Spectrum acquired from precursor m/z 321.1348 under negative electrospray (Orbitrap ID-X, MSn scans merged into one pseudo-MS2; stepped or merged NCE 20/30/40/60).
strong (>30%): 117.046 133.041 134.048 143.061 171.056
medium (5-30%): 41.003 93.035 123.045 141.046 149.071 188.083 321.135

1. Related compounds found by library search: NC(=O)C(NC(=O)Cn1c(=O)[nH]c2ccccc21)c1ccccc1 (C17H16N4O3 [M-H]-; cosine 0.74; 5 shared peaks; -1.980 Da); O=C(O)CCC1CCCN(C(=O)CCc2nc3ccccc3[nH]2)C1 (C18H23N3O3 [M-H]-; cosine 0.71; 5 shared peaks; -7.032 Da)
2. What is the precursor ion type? [M-H]-
3. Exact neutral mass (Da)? 322.1430
4. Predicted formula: C18H18N4O2
5. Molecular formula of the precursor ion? C18H17N4O2-
6. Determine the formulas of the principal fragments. 171.056 C10H7N2O-; 149.071 C8H9N2O-; 143.061 C9H7N2-; 141.046 C9H5N2-; 134.048 C7H6N2O-; 133.041 C7H5N2O-; 117.046 C7H5N2-; 41.003 C2HO-
7. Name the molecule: 3-(1H-benzimidazol-2-yl)-N'-(4-methoxybenzylidene)propanohydrazide
8. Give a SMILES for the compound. n1c(CCC(=O)NN=Cc2ccc(OC)cc2)[nH]c2ccccc12
